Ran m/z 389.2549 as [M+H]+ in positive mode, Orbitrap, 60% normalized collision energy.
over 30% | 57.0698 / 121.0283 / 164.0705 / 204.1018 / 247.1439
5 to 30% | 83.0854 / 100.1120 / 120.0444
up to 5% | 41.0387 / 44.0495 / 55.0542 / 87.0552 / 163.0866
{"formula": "C21H32N4O3", "groups": "amide; urea; benzene ring", "smiles": "C(C)(C)(C)C(=O)Nc1ccc(C(=O)NCCNC(=O)NC2CCCCC2)cc1"}
